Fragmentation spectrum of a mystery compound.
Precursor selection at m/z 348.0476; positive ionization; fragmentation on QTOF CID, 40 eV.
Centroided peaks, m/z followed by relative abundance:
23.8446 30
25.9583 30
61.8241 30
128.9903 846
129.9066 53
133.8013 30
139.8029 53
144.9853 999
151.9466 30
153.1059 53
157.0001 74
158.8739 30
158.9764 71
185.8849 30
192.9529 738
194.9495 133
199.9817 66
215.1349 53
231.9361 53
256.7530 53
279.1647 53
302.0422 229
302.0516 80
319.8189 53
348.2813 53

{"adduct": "[M+H]+", "neutral_mass": "347.0394", "precursor_ion": "C14H16ClFNO4S+", "fragments": "231.9361 C8H2ClFO3S+, 128.9903 C6H3ClF+", "formula": "C14H15ClFNO4S", "groups": "carboxylic acid; sulfonamide; benzene ring; pyrrolidine; aryl fluoride; aryl chloride", "name": "2-(2-chloro-4-fluorobenzenesulfonyl)-octahydrocyclopenta[c]pyrrole-1-carboxylic acid", "smiles": "C12CCCC1CN(S(=O)(=O)c1ccc(F)cc1Cl)C2C(=O)O"}
